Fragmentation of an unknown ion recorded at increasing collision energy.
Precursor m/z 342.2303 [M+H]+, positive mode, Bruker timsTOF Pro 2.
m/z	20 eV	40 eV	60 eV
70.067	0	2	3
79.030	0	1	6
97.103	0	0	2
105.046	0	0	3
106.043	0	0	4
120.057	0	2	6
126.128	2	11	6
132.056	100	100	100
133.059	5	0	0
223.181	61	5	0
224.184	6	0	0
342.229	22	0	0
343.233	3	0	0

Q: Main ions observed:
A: 223.181 C13H23N2O+, 132.056 C7H6N3+, 126.128 C8H16N+
Q: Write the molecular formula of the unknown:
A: C19H27N5O
Q: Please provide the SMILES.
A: C1CCCC(CNC(=O)C2CCCN2Cc2cnc3cnccn23)C1
